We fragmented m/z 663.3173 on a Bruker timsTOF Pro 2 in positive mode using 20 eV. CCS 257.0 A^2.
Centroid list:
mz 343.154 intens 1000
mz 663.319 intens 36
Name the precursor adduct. [2M+Na]+
Give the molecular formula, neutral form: C19H20N4O
Elemental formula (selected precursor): C38H40N8NaO2+
What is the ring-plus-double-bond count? 12
